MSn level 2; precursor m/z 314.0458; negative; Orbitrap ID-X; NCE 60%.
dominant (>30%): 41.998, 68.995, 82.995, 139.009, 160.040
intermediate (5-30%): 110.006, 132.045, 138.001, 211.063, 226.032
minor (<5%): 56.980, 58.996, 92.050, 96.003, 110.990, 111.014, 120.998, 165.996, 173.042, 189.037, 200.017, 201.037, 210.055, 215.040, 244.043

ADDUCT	[M-H]-
FORMULA	C14H12F3NO2S
SMILES	O=C(NCC(O)(c1ccccc1)C(F)(F)F)c1ccsc1
